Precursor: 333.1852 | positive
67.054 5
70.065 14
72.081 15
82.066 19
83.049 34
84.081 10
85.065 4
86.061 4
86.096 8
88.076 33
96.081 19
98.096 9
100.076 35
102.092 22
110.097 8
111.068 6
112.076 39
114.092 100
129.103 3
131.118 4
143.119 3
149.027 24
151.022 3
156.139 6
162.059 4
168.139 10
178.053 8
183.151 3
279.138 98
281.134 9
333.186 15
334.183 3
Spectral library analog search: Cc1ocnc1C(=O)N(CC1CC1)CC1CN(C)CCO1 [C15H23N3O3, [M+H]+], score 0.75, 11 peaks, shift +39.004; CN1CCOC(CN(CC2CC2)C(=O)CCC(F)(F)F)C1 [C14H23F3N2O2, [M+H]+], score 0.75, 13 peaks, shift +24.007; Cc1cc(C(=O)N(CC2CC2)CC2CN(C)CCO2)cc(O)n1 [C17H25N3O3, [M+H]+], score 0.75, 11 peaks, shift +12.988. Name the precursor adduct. [M+H]+. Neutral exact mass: 332.1770. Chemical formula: C15H28N2O4S. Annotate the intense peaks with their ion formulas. 279.138 C11H23N2O4S+, 114.092 C6H12NO+, 112.076 C6H10NO+. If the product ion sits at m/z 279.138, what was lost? C4H6. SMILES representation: CN1CCOC(CN(CC2CC2)S(=O)(=O)CC2CCOC2)C1. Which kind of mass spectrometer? Bruker timsTOF Pro 2. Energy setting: 40 eV. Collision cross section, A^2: 180.8.
